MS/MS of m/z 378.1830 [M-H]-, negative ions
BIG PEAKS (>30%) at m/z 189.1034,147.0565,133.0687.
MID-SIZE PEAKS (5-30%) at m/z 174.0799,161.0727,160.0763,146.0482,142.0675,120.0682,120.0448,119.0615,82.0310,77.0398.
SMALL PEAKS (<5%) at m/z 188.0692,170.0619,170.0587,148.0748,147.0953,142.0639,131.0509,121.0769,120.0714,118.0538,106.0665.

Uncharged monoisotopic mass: 379.1896. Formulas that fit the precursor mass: C22H25N3O3 (+1.8 ppm), C16H27F2N3O5 (-4.2 ppm), C19H26F5NO (-8.4 ppm), C27H25NO (-8.8 ppm); 58 CHNOPSFCl formulas within 10 ppm. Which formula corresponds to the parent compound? C22H25N3O3. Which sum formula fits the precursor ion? C22H24N3O3-. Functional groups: amide, lactam, benzene ring. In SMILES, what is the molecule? Cc1cc(NC(=O)CCCNC(=O)c2ccccc2)ccc1N1CCCC1=O. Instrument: Bruker timsTOF Pro 2. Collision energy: 60 eV. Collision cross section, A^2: 199.8.
